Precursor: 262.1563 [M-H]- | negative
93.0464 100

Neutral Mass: 263.1634
Candidate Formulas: C14H21N3O2 (+0.8 ppm), C11H22FN3O3 (-3.6 ppm), C9H22ClN7 (+4.0 ppm), C12H26NO3P (-5.5 ppm), C7H18FN9O (+6.6 ppm); 7 CHNOPSFCl formulas within 10 ppm
Formula: C14H21N3O2
Precursor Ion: C14H20N3O2-
Fragments: 93.0464 C5H5N2-
Groups: urea; pyridine
Smiles: CCOC1CC(NC(=O)Nc2cccnc2)C1(C)C
Name: 3-(3-ethoxy-2,2-dimethylcyclobutyl)-1-(pyridin-3-yl)urea
Instrument: Bruker timsTOF Pro 2
Collision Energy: 40 eV
Ccs: 170.0
